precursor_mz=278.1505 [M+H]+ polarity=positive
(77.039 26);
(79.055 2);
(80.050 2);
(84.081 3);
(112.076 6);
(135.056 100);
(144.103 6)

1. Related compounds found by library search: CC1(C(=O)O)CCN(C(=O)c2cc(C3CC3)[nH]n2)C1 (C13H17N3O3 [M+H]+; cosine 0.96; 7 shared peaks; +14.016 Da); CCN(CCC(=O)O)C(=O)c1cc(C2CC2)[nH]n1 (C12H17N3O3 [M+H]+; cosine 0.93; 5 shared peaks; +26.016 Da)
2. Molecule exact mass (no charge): 277.1426
3. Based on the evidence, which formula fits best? C14H19N3O3
4. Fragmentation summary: 144.103 C7H14NO2+, 135.056 C7H7N2O+, 112.076 C6H10NO+, 77.039 C6H5+
5. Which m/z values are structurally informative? 84.081 = tetrahydropyridinium (piperidine type)
6. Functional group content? ester, amide, methoxy, piperidine, pyrazole
7. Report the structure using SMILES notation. COC(=O)C1CCN(C(=O)c2cc(C3CC3)[nH]n2)CC1
8. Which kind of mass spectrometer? Bruker timsTOF Pro 2
9. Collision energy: 40 eV
10. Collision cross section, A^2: 166.5
